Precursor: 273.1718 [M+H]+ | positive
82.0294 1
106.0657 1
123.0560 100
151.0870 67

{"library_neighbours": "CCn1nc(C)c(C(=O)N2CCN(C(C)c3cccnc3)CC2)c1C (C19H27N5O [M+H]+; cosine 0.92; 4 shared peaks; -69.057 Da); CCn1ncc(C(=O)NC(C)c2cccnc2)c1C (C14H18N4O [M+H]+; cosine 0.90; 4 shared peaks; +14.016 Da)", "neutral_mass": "272.1637", "formula": "C15H20N4O", "fragments": "151.0870 C8H11N2O+, 123.0560 C6H7N2O+", "smiles": "CCn1nc(C)c(C(=O)NC(C)c2ccccn2)c1C", "instrument": "Bruker timsTOF Pro 2", "collision_energy": "40 eV", "ccs": "167.0"}
